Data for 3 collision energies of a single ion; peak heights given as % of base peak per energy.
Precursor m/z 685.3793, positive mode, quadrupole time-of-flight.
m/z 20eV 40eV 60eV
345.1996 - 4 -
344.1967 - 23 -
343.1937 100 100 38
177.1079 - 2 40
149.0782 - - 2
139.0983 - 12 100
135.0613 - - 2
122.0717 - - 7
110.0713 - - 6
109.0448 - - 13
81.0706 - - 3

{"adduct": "[2M+H]+", "fragments": "177.1079 C12H14F+, 139.0983 C6H11N4+, 109.0448 C7H6F+", "formula": "C19H23FN4O", "smiles": "c1(CNC(=O)C2(c3cccc(F)c3)CCCCC2)nncn1C1CC1"}
